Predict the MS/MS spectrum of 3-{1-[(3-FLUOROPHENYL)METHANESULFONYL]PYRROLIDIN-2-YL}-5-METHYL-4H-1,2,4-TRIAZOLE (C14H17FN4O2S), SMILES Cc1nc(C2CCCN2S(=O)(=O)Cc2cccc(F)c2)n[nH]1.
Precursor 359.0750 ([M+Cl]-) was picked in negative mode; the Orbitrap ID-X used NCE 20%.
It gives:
-----
323.096 999;
259.135 55;
254.983 46;
188.017 77;
173.006 127;
151.098 382
-----
